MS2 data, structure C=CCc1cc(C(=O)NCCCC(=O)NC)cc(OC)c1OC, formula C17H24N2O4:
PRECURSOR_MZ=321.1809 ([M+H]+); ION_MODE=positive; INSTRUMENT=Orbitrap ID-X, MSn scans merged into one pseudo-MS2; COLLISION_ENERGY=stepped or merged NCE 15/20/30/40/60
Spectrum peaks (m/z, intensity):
205.0859 [100] [C12H13O3+]
91.0542 [97] [C7H7+]
103.0541 [66] [C8H7+]
131.0491 [48] [C9H7O+]
65.0386 [40]
95.0491 [38]
77.0385 [38] [C6H5+]
115.0541 [19] [C9H7+]
99.0915 [18] [C5H11N2+]
102.0463 [17] [C8H6+]
146.0725 [15] [C10H10O+]
51.0229 [12] [C4H3+]
119.0491 [11] [C8H7O+]
133.0647 [11] [C9H9O+]
117.0698 [8] [C9H9+]
58.0287 [8] [C2H4NO+]
100.0756 [6] [C5H10NO+]
105.0698 [6] [C8H9+]
63.0229 [6]
105.0447 [6]
